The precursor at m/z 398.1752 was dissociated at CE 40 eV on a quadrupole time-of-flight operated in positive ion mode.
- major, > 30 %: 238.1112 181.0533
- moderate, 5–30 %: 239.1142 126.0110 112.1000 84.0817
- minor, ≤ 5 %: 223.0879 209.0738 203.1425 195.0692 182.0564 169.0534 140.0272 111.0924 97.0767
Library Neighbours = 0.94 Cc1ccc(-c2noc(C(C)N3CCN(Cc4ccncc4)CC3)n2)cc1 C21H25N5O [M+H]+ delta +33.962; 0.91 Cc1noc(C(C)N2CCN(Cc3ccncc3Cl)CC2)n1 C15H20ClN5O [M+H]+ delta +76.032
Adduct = [M+H]+
Candidate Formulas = C21H26F3NOS (-2.0 ppm), C21H24ClN5O (+2.5 ppm), C14H26F2N5O4P (-2.8 ppm), C18H24FN3O6 (+7.6 ppm), C15H29ClFN5O2S (-8.9 ppm); 98 CHNOPSFCl formulas within 10 ppm
Formula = C21H24ClN5O
Fragments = 238.1112 C12H17ClN3+, 181.0533 C9H10ClN2+, 84.0817 C5H10N+
Rdbe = 12
Smiles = Cc1ccc(-c2noc(C(C)N3CCN(Cc4ccncc4Cl)CC3)n2)cc1
